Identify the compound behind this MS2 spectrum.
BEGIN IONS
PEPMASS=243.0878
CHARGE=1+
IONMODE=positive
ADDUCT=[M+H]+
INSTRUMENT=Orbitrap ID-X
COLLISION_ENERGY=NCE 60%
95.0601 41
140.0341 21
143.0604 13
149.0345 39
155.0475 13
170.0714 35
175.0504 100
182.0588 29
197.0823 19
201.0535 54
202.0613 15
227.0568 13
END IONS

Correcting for [M+H]+, the parent compound comes out at 243.0878 - 1.0073 = 242.0805 Da.
Accurate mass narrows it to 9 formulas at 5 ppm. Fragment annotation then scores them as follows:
C12H10N4O2 +0.6 ppm, 95%
C9H14ClF3N2 +3.2 ppm, 47%
C7H13F3N4S -3.2 ppm, 37%
C9H11FN4O3 -4.1 ppm, 29%
C7H11ClN8 +4.1 ppm, 41%
Discriminating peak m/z 197.0823: C12H10N4O2 explains as C11H9N4+; C9H14ClF3N2 has no candidate.
Best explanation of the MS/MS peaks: C12H10N4O2 (+0.6 ppm, RDBE 10).
Taking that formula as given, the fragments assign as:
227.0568 C11H7N4O2+, loss of CH4
197.0823 C11H9N4+, loss of formic acid (or H2O + CO) (CH2O2)
Which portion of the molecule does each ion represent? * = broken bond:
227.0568 *n1cc(-c2cn3ccc(C(=O)O)cc3n2)cn1
197.0823 *c1ccn2cc(-c3cnn(C)c3)nc2c1
The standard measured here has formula C12H10N4O2 and structure Cn1cc(-c2cn3ccc(C(=O)O)cc3n2)cn1.
